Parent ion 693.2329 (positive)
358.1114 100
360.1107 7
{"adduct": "[2M+Na]+", "formula": "C15H18FN5OS", "rdbe": "9", "instrument": "Bruker timsTOF Pro 2", "collision_energy": "20 eV", "ccs": "258.1"}
